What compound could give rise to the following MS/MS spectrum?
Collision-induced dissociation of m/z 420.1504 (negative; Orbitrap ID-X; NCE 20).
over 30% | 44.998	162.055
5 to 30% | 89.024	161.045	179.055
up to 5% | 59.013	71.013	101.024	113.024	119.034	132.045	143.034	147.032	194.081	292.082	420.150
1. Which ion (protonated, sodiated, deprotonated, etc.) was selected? [M+HCOO]-
2. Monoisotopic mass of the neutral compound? 375.1529
3. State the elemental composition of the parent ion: C17H26NO11-
4. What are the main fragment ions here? 179.055 C6H11O6-, 162.055 C9H8NO2-, 161.045 C6H9O5-, 89.024 C3H5O3-, 44.998 CHO2-
5. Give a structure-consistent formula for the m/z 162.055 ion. C9H8NO2-
6. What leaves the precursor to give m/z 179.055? C11H15NO5
7. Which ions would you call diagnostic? 59.013 = acetate or sugar cross-ring ion
8. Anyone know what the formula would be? C16H25NO9
9. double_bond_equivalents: 5
10. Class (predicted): Organooxygen compounds
11. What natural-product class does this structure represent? Amino acids and Peptides; Amino acid glycosides; Cyanogenic glycosides
12. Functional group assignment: alcohol, methoxy, nitrile, glycoside
13. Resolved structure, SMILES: COC1CC(OC2OC(CO)C(O)C(O)C2O)C(=CC#N)C(O)C1OC
14. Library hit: Simmondsin
15. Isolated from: Simmondsia chinensis
